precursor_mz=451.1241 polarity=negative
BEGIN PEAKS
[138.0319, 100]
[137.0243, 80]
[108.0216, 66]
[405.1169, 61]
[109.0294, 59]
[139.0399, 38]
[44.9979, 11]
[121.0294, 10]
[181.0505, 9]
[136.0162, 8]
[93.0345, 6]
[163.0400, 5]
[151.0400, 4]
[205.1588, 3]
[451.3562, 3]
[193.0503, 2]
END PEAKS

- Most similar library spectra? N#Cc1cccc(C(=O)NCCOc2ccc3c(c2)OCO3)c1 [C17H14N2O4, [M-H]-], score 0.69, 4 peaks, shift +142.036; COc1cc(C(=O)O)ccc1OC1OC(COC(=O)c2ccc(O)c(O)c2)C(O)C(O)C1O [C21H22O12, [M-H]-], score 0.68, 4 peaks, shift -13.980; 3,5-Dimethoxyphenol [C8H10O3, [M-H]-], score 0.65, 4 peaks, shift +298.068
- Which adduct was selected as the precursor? [M+HCOO]-
- Molecular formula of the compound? C20H22O9
- Superclass/class: Organic oxygen compounds > Organooxygen compounds > Carbohydrates and carbohydrate conjugates
- Deduced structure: O=C(OCC1OC(Oc2ccc(O)cc2CO)C(O)C(O)C1O)c1ccccc1
- State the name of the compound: Nigracin
- Biological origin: Itoa orientalis
- Instrument: Orbitrap ID-X, MSn scans merged into one pseudo-MS2
- Which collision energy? NCE 15/20/40/60 merged
